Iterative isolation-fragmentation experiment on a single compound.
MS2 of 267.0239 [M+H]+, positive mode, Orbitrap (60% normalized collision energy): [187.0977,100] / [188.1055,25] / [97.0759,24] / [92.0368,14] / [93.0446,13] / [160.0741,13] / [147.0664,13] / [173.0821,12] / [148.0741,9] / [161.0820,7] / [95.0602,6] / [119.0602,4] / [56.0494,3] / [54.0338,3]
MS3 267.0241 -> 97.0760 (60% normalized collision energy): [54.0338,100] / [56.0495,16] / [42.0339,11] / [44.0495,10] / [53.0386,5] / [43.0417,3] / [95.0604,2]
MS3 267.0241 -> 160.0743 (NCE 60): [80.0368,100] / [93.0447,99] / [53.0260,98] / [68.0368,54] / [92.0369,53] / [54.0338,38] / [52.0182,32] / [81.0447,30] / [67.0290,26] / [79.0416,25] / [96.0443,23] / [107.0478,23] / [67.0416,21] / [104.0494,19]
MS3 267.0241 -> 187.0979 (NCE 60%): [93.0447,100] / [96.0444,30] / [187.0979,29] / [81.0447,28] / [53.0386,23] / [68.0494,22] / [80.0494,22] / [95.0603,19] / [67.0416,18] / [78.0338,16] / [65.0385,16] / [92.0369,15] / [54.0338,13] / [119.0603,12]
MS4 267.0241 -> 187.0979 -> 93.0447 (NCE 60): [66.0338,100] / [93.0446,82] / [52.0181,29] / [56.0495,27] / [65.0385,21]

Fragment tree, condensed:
C10H12BrN4+ -(C2H4Br)-> C8H8N4+
C10H12BrN4+ -(BrH)-> C10H11N4+ -(C5H6N2)-> C5H5N2+
Q: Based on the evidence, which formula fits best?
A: C10H11BrN4
Q: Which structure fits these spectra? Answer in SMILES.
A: Brc1c[nH]c(-c2nnc3n2CCCC3)c1
